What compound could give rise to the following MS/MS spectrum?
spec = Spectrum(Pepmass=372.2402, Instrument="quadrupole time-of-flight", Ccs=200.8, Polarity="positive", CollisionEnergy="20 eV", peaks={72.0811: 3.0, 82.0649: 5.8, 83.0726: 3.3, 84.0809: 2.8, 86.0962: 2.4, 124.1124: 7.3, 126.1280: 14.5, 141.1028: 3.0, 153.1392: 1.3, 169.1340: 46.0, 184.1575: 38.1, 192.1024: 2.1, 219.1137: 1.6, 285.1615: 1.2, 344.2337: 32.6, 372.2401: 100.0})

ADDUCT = [M+H]+
NEUTRAL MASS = 371.2321
PRECURSOR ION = C20H30N5O2+
FRAGMENTS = 169.1340 C9H17N2O+, 141.1028 C7H13N2O+, 126.1280 C8H16N+, 124.1124 C8H14N+, 83.0726 C5H9N+, 82.0649 C5H8N+, 72.0811 C4H10N+
DIAGNOSTIC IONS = 84.0809 = tetrahydropyridinium (piperidine type)
FORMULA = C20H29N5O2
RDBE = 9
GROUPS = amide, methoxy, tertiary amine, benzene ring, piperidine
NAME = 2-[4-(5-methoxy-2-methylphenyl)-1H-1,2,3-triazol-1-yl]-N-[1-(propan-2-yl)piperidin-4-yl]acetamide
SMILES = COc1ccc(C)c(-c2cn(CC(=O)NC3CCN(C(C)C)CC3)nn2)c1
